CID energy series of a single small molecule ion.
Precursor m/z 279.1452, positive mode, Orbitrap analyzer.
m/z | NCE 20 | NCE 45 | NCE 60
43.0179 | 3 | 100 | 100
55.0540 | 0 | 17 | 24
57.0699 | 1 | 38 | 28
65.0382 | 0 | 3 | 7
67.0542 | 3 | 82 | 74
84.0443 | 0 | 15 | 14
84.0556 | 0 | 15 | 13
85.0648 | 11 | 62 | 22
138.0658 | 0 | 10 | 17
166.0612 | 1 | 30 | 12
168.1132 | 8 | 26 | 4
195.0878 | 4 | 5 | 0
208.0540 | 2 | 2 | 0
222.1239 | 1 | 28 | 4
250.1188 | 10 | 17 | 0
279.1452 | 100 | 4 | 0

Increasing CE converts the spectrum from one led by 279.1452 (C13H19N4O3+) to one led by 43.0179 (C2H3O+).
Question: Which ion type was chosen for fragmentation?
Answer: [M+H]+
Question: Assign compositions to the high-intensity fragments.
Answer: 250.1188 C12H16N3O3+; 222.1239 C11H16N3O2+; 168.1132 C8H14N3O+; 166.0612 C7H8N3O2+; 138.0658 C6H8N3O+; 85.0648 C5H9O+; 84.0556 C3H6N3+; 84.0443 C4H6NO+
Question: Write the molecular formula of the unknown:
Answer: C13H18N4O3
Question: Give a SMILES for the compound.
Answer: O=C1CC(C(=O)Nc2cnn(CC3CCCO3)c2)CN1
